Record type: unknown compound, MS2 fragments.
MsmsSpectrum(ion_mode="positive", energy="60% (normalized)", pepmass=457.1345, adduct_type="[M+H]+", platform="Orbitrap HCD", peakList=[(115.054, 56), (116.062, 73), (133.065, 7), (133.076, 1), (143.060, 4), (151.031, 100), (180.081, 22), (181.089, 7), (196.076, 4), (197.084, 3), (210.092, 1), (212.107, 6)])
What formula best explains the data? C24H25ClN2O3S
Candidate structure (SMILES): COc1ccc(S(=O)(=O)Nc2ccccc2CN(C)CC=Cc2ccc(Cl)cc2)cc1
What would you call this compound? kn-92
